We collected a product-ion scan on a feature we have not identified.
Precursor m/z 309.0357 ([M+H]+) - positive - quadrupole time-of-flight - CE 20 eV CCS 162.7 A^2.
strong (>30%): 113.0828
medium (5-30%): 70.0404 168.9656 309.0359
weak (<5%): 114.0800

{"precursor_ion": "C12H14BrN4O+", "formula": "C12H13BrN4O", "rdbe": "8", "smiles": "CN(Cc1nnc[nH]1)C(=O)Cc1cccc(Br)c1"}
